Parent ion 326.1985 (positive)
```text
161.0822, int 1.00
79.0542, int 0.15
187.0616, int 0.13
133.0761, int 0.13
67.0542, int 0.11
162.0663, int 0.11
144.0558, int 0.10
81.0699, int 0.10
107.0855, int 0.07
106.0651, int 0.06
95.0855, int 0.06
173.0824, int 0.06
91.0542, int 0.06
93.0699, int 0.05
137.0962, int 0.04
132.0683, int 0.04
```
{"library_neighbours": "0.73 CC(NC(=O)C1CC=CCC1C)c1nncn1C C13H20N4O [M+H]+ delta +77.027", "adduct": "[M+H]+", "candidate_formulas": "C16H28N3O2P (-2.1 ppm), C18H23N5O (+3.0 ppm), C14H28FNO6 (+3.6 ppm); 11 CHNOPSFCl formulas within 5 ppm", "formula": "C18H23N5O", "fragments": "187.0616 C9H7N4O+; 161.0822 C8H9N4+; 144.0558 C8H6N3+; 133.0761 C8H9N2+; 107.0855 C8H11+; 81.0699 C6H9+; 79.0542 C6H7+; 67.0542 C5H7+", "smiles": "O=C(CC1CNC2CCCCC12)Nc1cncc(-c2ccn[nH]2)c1", "instrument": "Orbitrap ID-X", "collision_energy": "NCE 60"}
